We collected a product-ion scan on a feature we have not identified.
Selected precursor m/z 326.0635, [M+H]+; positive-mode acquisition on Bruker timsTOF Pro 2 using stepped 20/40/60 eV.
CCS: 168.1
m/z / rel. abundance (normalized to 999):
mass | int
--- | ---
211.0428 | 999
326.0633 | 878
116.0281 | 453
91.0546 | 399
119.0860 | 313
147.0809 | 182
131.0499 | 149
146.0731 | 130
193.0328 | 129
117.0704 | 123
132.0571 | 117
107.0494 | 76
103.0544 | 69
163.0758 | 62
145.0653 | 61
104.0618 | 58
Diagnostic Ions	91.0546 = benzyl/tropylium
Formula	C13H15N3O3S2
Rdbe	8
Name	2,2-dimethyl-N-(5-methyl-1,3,4-thiadiazol-2-yl)-2,3-dihydro-1-benzofuran-7-sulfonamide
Smiles	Cc1nnc(NS(=O)(=O)c2cccc3c2OC(C)(C)C3)s1
